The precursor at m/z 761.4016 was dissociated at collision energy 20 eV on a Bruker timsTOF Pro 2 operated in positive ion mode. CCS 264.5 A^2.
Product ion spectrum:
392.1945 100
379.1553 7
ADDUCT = [2M+Na]+
FORMULA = C21H27N3O3
FRAGMENTS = 392.1945 C21H27N3NaO3+
